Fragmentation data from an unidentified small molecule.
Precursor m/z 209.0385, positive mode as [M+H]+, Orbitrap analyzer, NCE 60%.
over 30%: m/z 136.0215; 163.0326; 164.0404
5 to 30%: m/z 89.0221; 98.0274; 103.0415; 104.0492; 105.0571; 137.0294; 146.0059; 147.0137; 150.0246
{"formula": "C9H8N2O2S", "groups": "carboxylic acid, aniline nitrogen, benzene ring, thiazole", "smiles": "Nc1nc2ccc(CC(=O)O)cc2s1"}
